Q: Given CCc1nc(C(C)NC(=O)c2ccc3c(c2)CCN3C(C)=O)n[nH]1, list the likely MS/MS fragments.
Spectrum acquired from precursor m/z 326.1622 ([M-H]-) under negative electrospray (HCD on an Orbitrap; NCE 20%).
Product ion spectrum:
peakList = [(96.056,0.024),(122.072,0.989),(140.083,0.038),(203.082,0.679),(284.151,0.061),(326.162,1.000)]
